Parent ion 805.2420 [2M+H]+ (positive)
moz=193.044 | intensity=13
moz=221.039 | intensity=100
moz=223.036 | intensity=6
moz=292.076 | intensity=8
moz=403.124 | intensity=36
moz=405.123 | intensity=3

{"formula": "C19H19FN4O3S", "smiles": "Cc1sc2ncn(CC(=O)N(C)CC(=O)Nc3ccc(F)cc3)c(=O)c2c1C", "instrument": "Bruker timsTOF Pro 2", "collision_energy": "stepped 20/40/60 eV", "ccs": "260.9"}
